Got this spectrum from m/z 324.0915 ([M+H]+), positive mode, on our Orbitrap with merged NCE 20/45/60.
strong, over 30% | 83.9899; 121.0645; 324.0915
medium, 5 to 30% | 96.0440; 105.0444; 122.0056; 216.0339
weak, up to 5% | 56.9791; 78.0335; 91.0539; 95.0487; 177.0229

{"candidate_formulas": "C16H13N5OS (+0.4 ppm), C11H16F2N3O4P (-1.3 ppm), C12H19Cl2F4N (+3.6 ppm); 31 CHNOPSFCl formulas within 5 ppm", "formula": "C16H13N5OS", "precursor_ion": "C16H14N5OS+", "fragments": "216.0339 C9H6N5S+; 121.0645 C8H9O+; 78.0335 C5H4N+", "groups": "methoxy, benzene ring, pyridine", "name": "3-(4-methoxybenzyl)-6-(pyridin-2-yl)[1,2,4]triazolo[3,4-b][1,3,4]thiadiazole", "smiles": "COc1ccc(Cc2nnc3sc(-c4ccccn4)nn23)cc1"}
